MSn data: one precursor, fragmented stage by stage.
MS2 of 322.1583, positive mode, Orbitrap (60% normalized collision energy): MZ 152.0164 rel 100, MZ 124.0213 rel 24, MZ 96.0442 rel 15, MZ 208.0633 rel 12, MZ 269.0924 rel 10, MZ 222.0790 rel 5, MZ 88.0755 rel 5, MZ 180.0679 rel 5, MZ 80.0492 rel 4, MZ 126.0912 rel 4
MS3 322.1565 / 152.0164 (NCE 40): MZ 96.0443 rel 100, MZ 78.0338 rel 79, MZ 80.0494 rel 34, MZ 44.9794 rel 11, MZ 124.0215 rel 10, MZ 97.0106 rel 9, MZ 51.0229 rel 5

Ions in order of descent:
C16H24N3O2S+, minus C9H18N2O gives C7H6NOS+
Q: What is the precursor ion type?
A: [M+H]+
Q: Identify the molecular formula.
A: C16H23N3O2S
Q: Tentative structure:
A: CSc1ncccc1C(=O)NCC1(N2CCOCC2)CCC1
